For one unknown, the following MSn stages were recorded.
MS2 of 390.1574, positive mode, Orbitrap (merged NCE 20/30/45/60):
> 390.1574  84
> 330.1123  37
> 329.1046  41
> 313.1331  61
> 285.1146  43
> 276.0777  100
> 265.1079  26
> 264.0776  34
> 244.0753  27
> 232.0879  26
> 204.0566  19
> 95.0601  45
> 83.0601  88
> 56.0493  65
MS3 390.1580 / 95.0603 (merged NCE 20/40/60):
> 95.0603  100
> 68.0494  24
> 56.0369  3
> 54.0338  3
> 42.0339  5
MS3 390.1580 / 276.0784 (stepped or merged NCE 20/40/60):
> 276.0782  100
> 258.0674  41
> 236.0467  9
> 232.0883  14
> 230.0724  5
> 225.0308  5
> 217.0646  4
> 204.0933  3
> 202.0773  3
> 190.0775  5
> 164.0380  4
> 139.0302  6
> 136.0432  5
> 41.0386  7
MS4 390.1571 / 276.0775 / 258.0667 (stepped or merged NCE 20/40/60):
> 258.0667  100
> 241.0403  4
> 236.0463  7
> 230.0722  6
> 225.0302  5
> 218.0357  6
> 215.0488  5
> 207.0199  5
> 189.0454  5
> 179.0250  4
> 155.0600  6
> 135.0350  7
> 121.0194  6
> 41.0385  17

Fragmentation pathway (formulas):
C18H21FN5O4+, minus C13H14FN3O4 gives C5H7N2+
C18H21FN5O4+, minus C5H10N2O gives C13H11FN3O3+, minus H2O gives C13H9FN3O2+
Which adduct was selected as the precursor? [M+H]+. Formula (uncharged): C18H20FN5O4. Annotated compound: Gemifloxacin. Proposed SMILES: CON=C1CN(c2nc3c(cc2F)c(=O)c(C(=O)O)cn3C2CC2)CC1CN.
